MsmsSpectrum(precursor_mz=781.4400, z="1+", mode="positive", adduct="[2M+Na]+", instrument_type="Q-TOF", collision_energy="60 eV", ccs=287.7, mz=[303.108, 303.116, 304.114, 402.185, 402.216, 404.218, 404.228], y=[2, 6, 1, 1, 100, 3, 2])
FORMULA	C23H29N3O2
FRAGMENTS	402.216 C23H29N3NaO2+
SMILES	O=C(CCNC(=O)NC1CCCCC1)NC(c1ccccc1)c1ccccc1
